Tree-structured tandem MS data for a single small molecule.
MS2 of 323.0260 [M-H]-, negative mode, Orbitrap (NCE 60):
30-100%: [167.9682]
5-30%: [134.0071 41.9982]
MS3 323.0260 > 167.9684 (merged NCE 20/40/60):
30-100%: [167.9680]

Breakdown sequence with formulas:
C14H12ClN2O3S- -(C7H9NO3)-> C7H3ClNS-
Q: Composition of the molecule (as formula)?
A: C14H13ClN2O3S
Q: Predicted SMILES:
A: O=C(O)C1CCCCN1C(=O)c1sc2ncccc2c1Cl
